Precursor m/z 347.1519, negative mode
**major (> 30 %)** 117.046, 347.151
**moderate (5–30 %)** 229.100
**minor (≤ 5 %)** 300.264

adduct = [M-H]-
neutral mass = 348.1586
formula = C20H20N4O2
fragments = 229.100 C13H13N2O2-; 117.046 C7H5N2-
smiles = O=C(NC(Cc1ccccc1)C(=O)NC1CC1)c1c[nH]c2ncccc12
instrument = Bruker timsTOF Pro 2
collision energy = 20/40/60 eV combined
ccs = 196.2
